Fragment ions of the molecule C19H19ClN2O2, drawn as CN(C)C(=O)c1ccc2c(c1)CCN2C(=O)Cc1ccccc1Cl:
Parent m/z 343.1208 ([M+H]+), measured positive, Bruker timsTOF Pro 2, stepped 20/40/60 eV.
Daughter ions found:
strong (>30%): 118.0657 146.0607 343.1219
medium (5-30%): 72.0448 91.0546 117.0576 125.0157 298.0637
CCS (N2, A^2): 186.5
